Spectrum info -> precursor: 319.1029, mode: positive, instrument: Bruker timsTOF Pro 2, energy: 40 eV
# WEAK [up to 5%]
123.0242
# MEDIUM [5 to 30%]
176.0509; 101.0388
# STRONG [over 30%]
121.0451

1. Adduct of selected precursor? [M+H]+
2. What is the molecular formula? C15H15FN4OS
3. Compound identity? 3-({[5-(4-fluorophenyl)-1,3-oxazol-2-yl]methyl}sulfanyl)-5-propyl-4H-1,2,4-triazole
4. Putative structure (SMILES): CCCc1nnc(SCc2ncc(-c3ccc(F)cc3)o2)[nH]1
